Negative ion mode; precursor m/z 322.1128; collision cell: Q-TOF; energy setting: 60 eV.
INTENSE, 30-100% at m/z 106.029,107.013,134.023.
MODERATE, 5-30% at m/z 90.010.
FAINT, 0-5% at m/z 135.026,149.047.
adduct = [M-H]-
formula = C14H15F2N5O2
precursor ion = C14H14F2N5O2-
smiles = Cn1cnc2c(C(=O)NCC34CCCC3C4(F)F)n[nH]c2c1=O
